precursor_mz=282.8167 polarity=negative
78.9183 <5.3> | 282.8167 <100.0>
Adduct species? [M-H]-
Composition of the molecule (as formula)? C6H3Br2ClO
Elucidated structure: Oc1c(Cl)cc(Br)cc1Br
Compound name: 2,4-Dibromo-6-chlorophenol
Instrument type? Orbitrap ID-X
CE: 20% (normalized)
